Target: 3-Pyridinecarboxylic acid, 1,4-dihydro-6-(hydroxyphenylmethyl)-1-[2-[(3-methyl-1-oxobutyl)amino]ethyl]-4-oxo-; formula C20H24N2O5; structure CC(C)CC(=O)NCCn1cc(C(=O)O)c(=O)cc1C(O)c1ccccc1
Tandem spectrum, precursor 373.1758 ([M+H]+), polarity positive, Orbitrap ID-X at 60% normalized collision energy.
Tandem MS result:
Intense (above 30% of base peak): 290.1028,210.0553,142.0652
Moderate (5-30%): 272.0923,228.0656,200.0707,182.0603,154.0651,57.0698,45.0334
Faint (below 5%): 184.0600,166.0653,159.0440,155.0604,155.0487,150.0185,145.0648,140.0341,122.0234,115.0542
